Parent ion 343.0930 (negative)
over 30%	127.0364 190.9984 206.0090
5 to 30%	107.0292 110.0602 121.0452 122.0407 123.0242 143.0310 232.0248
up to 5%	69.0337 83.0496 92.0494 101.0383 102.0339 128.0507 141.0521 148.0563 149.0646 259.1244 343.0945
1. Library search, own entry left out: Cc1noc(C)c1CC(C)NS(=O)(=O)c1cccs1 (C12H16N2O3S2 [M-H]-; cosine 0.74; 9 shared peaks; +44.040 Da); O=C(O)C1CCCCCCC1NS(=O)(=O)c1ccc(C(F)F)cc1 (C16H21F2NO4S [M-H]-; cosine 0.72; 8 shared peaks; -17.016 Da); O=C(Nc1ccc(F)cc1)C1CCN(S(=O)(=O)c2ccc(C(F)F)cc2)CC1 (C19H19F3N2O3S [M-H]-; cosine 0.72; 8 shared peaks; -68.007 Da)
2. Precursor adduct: [M-H]-
3. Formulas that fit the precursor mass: C20H21ClOS (+0.3 ppm), C15H18F2N2O3S (-1.0 ppm), C16H11F3N6 (+1.6 ppm), C12H25ClN2O3S2 (+2.2 ppm), C15H21FN2O2S2 (-7.5 ppm); 93 CHNOPSFCl formulas within 10 ppm
4. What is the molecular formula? C15H18F2N2O3S
5. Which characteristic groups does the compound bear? sulfonamide; benzene ring
6. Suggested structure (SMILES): Cc1noc(C)c1CC(C)NS(=O)(=O)c1ccc(C(F)F)cc1
7. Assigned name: 4-(difluoromethyl)-N-[1-(3,5-dimethyl-1,2-oxazol-4-yl)propan-2-yl]benzene-1-sulfonamide
8. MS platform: Bruker timsTOF Pro 2
9. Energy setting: 40 eV
10. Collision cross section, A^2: 183.2
